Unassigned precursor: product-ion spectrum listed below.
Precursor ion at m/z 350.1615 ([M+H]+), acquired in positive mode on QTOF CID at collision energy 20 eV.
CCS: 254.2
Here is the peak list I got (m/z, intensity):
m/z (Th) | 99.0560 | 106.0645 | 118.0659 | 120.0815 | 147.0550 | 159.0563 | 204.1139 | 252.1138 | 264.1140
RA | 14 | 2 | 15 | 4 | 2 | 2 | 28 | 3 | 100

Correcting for [M+H]+, the parent compound comes out at 350.1615 - 1.0073 = 349.1542 Da.
54 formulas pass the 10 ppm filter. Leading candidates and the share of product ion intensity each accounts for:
C19H19N5O2 +1.0 ppm, 100%
C14H22F3N5S -1.7 ppm, 97%
C14H19F4N5O +4.7 ppm, 99%
Best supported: C19H19N5O2, mass error +1.0 ppm, RDBE 13.
Peak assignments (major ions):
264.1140 C16H14N3O+, loss of C3H6N2O
252.1138 C15H14N3O+, loss of C4H6N2O
204.1139 C11H14N3O+, loss of C8H6N2O
120.0815 C8H10N+, loss of C11H10N4O2
118.0659 C8H8N+, loss of C11H12N4O2
99.0560 C4H7N2O+, loss of C15H13N3O
The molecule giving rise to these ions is O=C1NCCN1Cc1ccccc1NCc1nnc(-c2ccccc2)o1 (C19H19N5O2).
